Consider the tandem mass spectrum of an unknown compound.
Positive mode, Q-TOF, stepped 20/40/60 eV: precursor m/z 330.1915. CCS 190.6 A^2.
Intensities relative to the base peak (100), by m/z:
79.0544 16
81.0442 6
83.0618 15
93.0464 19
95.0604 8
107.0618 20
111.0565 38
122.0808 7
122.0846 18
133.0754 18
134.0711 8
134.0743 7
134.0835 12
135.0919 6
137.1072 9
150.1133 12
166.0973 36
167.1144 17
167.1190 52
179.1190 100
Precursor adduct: [M+Na]+. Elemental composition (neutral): C15H25N5O2. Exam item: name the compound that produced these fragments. 1-{4-[(morpholin-4-yl)methyl]piperidin-1-yl}-3-(1H-1,2,4-triazol-1-yl)propan-1-one. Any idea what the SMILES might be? O=C(CCn1cncn1)N1CCC(CN2CCOCC2)CC1.
